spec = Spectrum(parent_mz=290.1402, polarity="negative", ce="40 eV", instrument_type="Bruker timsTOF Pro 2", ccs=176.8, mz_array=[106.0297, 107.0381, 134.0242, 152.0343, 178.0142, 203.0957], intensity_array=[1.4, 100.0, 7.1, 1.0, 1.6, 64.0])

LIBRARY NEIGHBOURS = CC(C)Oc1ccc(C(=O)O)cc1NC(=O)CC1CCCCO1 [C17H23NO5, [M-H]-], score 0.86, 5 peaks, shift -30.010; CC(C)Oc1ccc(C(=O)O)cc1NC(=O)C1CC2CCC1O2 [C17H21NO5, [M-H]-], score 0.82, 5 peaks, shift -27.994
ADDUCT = [M-H]-
FORMULA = C16H21NO4
PRECURSOR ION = C16H20NO4-
FRAGMENTS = 203.0957 C12H13NO2-, 134.0242 C7H4NO2-, 107.0381 C6H5NO-
GROUPS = carboxylic acid, amide, benzene ring
SMILES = CC(C)Oc1ccc(C(=O)O)cc1NC(=O)C(C)C1CC1
